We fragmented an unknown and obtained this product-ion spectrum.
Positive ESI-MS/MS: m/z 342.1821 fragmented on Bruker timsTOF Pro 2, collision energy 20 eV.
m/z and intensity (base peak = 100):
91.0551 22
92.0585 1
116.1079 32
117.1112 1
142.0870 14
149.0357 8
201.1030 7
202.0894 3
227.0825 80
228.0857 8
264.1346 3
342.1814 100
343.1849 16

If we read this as [M+H]+, the neutral should be 342.1821 - 1.0073 = 341.1748 Da.
Q: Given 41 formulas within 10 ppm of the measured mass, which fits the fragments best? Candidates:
C12H23N9OS +0.6 ppm, 87%
C17H28NO4P -2.3 ppm, 85%
C19H23N3O3 +2.6 ppm, 87%
C18H28ClNO3 -2.8 ppm, 85%
C12H20FN9O2 +7.1 ppm, 87%
Coverage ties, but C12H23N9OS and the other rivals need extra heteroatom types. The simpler C19H23N3O3 is right (+2.6 ppm; RDBE 10).
Explaining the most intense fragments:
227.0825 C13H11N2O2+, loss of C6H13NO
149.0357 C7H5N2O2+, loss of C12H19NO
142.0870 C7H12NO2+, loss of C12H12N2O
116.1079 C6H14NO+, loss of C13H10N2O2
91.0551 C7H7+, loss of C12H17N3O3; benzyl/tropylium
Hence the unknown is CC1CN(C(=O)Nc2ccnc(OCc3ccccc3)c2)CC1CO, corresponding to C19H23N3O3.
